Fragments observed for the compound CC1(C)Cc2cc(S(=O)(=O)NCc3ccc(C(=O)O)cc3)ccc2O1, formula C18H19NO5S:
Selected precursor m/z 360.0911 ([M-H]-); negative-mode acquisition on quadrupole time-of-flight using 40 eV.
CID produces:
146.0744 44 C10H10O-
147.0820 100 C10H11O-
161.0846 11
162.0689 26
210.0294 13
225.0461 2 C10H11NO3S-
226.0545 35 C10H12NO3S-
316.1018 10 C17H18NO3S-
360.0907 3 C18H18NO5S-
CCS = 179.7
